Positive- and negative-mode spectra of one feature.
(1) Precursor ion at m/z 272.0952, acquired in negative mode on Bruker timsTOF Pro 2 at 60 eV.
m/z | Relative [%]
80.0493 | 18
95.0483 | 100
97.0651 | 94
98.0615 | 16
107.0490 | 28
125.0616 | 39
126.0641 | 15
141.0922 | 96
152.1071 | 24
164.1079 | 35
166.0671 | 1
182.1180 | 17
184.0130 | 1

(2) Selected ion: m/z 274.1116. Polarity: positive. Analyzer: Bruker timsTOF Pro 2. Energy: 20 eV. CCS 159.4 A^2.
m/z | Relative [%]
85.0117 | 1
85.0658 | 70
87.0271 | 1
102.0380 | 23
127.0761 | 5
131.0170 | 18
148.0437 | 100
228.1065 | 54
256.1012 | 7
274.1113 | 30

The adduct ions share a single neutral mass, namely 273.1025 from 272.0952 as [M-H]-; 273.1043 from 274.1116 as [M+H]+.
Q: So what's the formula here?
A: C12H19NO4S
Q: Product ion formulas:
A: from the [M+H]+ precursor, 228.1065 C11H18NO2S+; 148.0437 C5H10NO2S+; 131.0170 C5H7O2S+; 102.0380 C4H8NS+; 85.0658 C5H9O+
Q: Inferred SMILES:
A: O=C(CC1CCCCO1)NC1(C(=O)O)CCSC1
